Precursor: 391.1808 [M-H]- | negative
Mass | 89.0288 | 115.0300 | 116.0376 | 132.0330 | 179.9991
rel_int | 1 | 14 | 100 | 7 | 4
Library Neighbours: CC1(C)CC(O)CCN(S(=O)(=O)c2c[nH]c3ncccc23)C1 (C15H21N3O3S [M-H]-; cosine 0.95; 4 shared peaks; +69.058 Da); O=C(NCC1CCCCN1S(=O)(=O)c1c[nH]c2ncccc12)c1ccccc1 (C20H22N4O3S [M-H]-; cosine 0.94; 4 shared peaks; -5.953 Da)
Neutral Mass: 392.1882
Formula: C19H28N4O3S
Fragments: 179.9991 C7H4N2O2S-, 116.0376 C7H4N2-, 115.0300 C7H3N2-
Smiles: Cc1ncc(S(=O)(=O)N2CCC(CN3CC(C)OC(C)C3)CC2)cc1C#N
Name: 5-({4-[(2,6-dimethylmorpholin-4-yl)methyl]piperidin-1-yl}sulfonyl)-2-methylpyridine-3-carbonitrile
Instrument: Bruker timsTOF Pro 2
Collision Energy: 60 eV
Ccs: 198.8
